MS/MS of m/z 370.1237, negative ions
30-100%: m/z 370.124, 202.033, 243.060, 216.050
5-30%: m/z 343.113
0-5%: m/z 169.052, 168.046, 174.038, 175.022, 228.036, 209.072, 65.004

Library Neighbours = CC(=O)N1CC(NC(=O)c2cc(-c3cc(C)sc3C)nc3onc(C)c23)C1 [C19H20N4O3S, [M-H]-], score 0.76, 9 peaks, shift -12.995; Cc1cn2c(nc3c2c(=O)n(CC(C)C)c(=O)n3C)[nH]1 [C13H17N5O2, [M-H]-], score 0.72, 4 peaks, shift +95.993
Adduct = [M-H]-
Candidate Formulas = C19H21N3O3S (+1.7 ppm), C12H15F6N7 (+4.5 ppm), C16H22ClF4NO2 (+9.3 ppm); 95 CHNOPSFCl formulas within 10 ppm
Formula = C19H21N3O3S
Fragments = 343.113 C18H19N2O3S-, 243.060 C13H11N2OS-
Neutral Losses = CHN (hydrogen cyanide) to 343.113
Name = 6-(2,5-dimethylthiophen-3-yl)-3-methyl-N-[(oxolan-2-yl)methyl]-[1,2]oxazolo[5,4-b]pyridine-4-carboxamide
Smiles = Cc1cc(-c2cc(C(=O)NCC3CCCO3)c3c(C)noc3n2)c(C)s1
Instrument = Bruker timsTOF Pro 2
Collision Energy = 20/40/60 eV combined
Ccs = 195.2
